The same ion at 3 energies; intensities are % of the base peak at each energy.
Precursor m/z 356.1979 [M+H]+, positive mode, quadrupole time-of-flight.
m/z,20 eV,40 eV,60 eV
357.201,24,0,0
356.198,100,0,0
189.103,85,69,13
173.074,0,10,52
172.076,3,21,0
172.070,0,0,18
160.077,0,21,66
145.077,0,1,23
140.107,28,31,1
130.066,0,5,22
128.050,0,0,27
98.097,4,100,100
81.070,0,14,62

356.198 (C20H26N3O3+) rules the low-energy spectrum, and 98.097 (C6H12N+) rules the high-energy one.
fragments	189.103 C11H13N2O+; 172.076 C11H10NO+; 160.077 C10H10NO+; 145.077 C9H9N2+; 140.107 C8H14NO+; 130.066 C9H8N+; 128.050 C9H6N+; 98.097 C6H12N+
formula	C20H25N3O3
smiles	COc1cc(CNC(=O)C(NC(C)=O)C2CCCC2)c2ccccc2n1
